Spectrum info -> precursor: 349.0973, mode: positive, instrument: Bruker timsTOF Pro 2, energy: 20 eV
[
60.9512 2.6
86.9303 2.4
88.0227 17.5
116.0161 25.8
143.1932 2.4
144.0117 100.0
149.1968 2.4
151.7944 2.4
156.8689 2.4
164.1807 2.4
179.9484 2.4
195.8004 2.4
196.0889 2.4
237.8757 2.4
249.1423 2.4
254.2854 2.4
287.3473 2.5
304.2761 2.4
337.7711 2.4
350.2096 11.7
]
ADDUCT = [M+H]+
CANDIDATE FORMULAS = C15H16N4O4S (+2.3 ppm), C17H14F2N2O4 (-6.1 ppm), C10H20ClF2N4O3P (-8.4 ppm), C15H13FN4O5 (+8.7 ppm); 106 CHNOPSFCl formulas within 10 ppm
FORMULA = C15H16N4O4S
FRAGMENTS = 144.0117 C5H6NO2S+; 116.0161 C4H6NOS+; 88.0227 C3H6NS+
SMILES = Cc1nc(COc2ccc(NC(=O)CN3CSCC3=O)cc2)no1
